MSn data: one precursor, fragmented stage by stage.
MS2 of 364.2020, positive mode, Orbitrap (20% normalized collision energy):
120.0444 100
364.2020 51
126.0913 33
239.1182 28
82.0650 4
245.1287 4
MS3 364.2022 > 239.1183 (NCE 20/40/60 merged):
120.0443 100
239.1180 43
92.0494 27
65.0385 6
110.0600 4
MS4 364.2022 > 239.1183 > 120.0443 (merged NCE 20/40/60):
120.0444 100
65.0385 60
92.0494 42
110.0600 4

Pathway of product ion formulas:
C22H26N3O2+ -(C7H11NO)-> C15H15N2O+ -(C8H9N)-> C7H6NO+
ADDUCT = [M+H]+
FORMULA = C22H25N3O2
SMILES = c1cccc2c1CCN2C(=O)c1ccc(NC(=O)CCC2CCNC2)cc1
